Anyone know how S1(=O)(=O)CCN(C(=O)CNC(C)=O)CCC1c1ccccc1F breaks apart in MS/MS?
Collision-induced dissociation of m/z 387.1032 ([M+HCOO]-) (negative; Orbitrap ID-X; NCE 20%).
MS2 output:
44.9981 <100.0>
64.9703 <4.2> "HO2S-"
98.0248 <2.6> "C4H4NO2-"
235.1254 <13.9> "C13H16FN2O-"
257.1295 <3.0> "C15H17N2O2-"
277.1360 <31.4> "C15H18FN2O2-"
341.0977 <11.3> "C15H18FN2O4S-"
